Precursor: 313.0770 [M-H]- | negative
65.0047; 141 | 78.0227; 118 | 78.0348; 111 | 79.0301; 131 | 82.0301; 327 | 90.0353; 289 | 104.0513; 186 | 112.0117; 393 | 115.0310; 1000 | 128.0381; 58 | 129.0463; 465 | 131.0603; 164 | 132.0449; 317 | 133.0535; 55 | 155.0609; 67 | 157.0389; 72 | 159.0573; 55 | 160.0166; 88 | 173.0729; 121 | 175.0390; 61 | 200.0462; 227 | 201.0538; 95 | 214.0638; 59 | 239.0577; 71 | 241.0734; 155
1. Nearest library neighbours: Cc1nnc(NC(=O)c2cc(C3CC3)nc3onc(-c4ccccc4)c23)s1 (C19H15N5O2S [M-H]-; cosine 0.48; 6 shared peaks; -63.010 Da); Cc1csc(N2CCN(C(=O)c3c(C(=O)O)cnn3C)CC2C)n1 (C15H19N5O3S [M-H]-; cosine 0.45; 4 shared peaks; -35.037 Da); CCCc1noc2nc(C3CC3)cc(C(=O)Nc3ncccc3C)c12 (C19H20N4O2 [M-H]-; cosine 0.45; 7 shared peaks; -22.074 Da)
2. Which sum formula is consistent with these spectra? C15H14N4O2S
3. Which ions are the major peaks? 200.0462 C10H6N3O2-, 129.0463 C8H5N2-, 115.0310 C7H3N2-
4. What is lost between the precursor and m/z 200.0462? C5H7NS
5. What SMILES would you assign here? Cc1cnc(NC(=O)c2cc(C3CC3)nc3onc(C)c23)s1
6. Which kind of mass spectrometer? Bruker timsTOF Pro 2
7. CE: 60 eV
8. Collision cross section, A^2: 175.6
